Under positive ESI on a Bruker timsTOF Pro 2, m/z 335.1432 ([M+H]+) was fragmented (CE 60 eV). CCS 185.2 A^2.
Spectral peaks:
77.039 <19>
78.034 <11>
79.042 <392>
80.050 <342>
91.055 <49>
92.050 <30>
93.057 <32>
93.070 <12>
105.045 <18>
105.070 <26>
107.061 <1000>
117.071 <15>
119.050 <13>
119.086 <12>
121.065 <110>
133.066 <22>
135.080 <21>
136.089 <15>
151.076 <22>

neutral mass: 334.1351
precursor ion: C17H23N2O3S+
formula: C17H22N2O3S
groups: sulfonamide, benzene ring, pyridine
name: 4-ethoxy-2,3,5-trimethyl-N-[(pyridin-3-yl)methyl]benzene-1-sulfonamide
smiles: CCOc1c(C)cc(S(=O)(=O)NCc2cccnc2)c(C)c1C
